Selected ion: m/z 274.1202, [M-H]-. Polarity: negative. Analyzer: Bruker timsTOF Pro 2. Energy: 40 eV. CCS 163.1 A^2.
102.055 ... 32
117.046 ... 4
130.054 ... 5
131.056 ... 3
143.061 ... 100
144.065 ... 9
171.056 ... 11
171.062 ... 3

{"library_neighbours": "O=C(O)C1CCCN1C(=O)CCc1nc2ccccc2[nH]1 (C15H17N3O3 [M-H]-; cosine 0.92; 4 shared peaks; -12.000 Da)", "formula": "C14H17N3O3", "precursor_ion": "C14H16N3O3-", "groups": "carboxylic acid; amide; benzene ring; imidazole", "name": "2-[3-(1H-1,3-benzodiazol-2-yl)-N-methylpropanamido]propanoic acid", "smiles": "CC(C(=O)O)N(C)C(=O)CCc1nc2ccccc2[nH]1"}
